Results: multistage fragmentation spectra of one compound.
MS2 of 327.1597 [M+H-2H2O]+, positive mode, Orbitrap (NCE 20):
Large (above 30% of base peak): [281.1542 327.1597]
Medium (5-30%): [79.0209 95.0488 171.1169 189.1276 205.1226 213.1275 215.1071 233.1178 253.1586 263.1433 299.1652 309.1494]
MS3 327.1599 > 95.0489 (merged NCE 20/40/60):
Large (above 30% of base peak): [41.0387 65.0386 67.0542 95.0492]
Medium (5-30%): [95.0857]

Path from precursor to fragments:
C20H23O4+ -(C14H16O3)-> C6H7O+
FORMULA	C20H26O6
NP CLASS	Terpenoids / Diterpenoids / Colensane and Clerodane diterpenoids
SMILES	OC1CC(C)C2(CC(c3ccoc3)OC2=O)C2CCC=C(CO)C12CO
